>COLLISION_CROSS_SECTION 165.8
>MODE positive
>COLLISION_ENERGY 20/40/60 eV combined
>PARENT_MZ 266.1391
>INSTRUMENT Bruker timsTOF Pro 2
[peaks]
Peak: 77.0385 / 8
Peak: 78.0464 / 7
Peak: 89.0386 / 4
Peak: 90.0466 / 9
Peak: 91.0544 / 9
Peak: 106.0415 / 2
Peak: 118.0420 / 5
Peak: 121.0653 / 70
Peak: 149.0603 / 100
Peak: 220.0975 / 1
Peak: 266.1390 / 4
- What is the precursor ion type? [M+H]+
- Molecular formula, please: C14H19NO4
- Putative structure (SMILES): CCOCC(=O)N(C)Cc1ccc(C(=O)OC)cc1
- What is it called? methyl 4-[(2-ethoxy-N-methylacetamido)methyl]benzoate
